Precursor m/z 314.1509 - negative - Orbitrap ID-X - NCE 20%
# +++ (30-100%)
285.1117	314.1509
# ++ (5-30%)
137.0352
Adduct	[M-H]-
Candidate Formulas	C17H21N3O3 (-0.4 ppm), C9H23ClFN7O2 (-1.3 ppm), C14H25ClF3NO (+1.6 ppm); 16 CHNOPSFCl formulas within 5 ppm
Formula	C17H21N3O3
Fragments	285.1117 C15H15N3O3-
Rdbe	9
Smiles	CCOc1ccc(Nc2ncccc2C(=O)NCC(C)O)cc1
